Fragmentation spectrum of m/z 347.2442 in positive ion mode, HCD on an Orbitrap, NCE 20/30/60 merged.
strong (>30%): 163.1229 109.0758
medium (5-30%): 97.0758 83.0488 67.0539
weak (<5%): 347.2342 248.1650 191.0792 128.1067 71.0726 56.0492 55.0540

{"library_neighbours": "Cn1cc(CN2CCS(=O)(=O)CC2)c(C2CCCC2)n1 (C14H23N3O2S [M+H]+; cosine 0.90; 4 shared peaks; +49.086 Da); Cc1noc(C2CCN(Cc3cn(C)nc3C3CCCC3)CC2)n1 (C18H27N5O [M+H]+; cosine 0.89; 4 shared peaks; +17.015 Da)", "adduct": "[M+H]+", "neutral_mass": "346.2369", "formula": "C19H30N4O2", "fragments": "163.1229 C10H15N2+; 109.0758 C6H9N2+; 97.0758 C5H9N2+; 83.0488 C5H7O+; 67.0539 C5H7+", "groups": "amide, tertiary amine, piperazine, pyrazole", "smiles": "Cn1cc(CN2CCN(C(=O)C3CCCO3)CC2)c(C2CCCC2)n1"}
